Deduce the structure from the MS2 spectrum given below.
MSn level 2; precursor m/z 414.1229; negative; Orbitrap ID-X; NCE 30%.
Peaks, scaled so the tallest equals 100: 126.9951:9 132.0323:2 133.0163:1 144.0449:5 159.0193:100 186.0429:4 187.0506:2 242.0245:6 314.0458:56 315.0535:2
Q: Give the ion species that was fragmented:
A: [M-H]-
Q: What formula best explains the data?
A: C21H22ClN3O4
Q: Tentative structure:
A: CC(Oc1ccccc1Cl)C(=O)Nc1ccc2onc(CN3CCOCC3)c2c1
